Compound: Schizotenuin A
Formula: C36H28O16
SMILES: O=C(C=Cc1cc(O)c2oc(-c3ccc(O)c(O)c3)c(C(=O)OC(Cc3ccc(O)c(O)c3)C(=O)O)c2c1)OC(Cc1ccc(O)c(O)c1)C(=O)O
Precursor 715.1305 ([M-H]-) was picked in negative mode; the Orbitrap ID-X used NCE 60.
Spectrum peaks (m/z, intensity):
72.993=2 107.050=3 134.037=9 135.045=100 179.035=3 211.076=4 221.060=5 237.055=4 239.070=6 249.055=2 265.049=6 266.057=3 267.065=31 293.045=3 311.054=73
